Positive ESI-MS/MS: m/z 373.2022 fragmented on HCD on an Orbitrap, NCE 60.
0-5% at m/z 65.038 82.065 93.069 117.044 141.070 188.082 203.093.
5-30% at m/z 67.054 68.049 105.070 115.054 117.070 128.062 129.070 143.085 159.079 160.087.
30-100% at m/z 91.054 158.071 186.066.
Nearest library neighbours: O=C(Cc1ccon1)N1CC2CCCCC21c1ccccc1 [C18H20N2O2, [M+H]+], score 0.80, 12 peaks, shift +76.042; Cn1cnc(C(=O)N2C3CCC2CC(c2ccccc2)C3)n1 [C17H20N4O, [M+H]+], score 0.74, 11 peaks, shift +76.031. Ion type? [M+H]+. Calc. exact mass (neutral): 372.1950. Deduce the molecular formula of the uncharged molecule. C23H24N4O. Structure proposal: Cc1nc(-c2ccc(C(=O)N3C4CCC3CC(c3ccccc3)C4)cc2)n[nH]1.
